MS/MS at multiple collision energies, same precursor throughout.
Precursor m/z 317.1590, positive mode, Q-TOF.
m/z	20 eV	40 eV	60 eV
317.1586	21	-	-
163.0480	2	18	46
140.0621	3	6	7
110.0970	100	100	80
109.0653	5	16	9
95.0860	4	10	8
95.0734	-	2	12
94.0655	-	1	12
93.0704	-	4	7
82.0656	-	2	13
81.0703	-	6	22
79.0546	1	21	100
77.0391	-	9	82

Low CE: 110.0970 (C7H12N+) most intense. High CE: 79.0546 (C6H7+) most intense.
Adduct	[M+H]+
Fragments	163.0480 C6H6F3N2+, 110.0970 C7H12N+, 109.0653 C7H9O+, 94.0655 C6H8N+, 82.0656 C5H8N+, 81.0703 C6H9+, 79.0546 C6H7+, 77.0391 C6H5+
Formula	C14H19F3N4O
Smiles	Cn1ncc(C(F)(F)F)c1CNC(=O)C1NCC12CCCC2
